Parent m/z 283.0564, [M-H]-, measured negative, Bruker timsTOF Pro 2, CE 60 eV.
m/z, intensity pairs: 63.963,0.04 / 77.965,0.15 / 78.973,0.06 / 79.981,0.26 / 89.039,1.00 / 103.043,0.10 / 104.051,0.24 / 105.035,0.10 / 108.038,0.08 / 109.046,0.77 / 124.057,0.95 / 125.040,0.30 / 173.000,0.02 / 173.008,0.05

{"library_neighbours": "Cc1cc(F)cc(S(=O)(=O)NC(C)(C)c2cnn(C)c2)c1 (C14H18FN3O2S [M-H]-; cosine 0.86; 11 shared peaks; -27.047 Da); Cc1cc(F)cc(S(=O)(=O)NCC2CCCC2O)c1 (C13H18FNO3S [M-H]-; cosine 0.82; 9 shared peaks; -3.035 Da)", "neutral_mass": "284.0631", "formula": "C12H13FN2O3S", "precursor_ion": "C12H12FN2O3S-", "smiles": "Cc1cc(CNS(=O)(=O)c2cc(C)cc(F)c2)on1", "name": "3-fluoro-5-methyl-N-[(3-methyl-1,2-oxazol-5-yl)methyl]benzene-1-sulfonamide"}
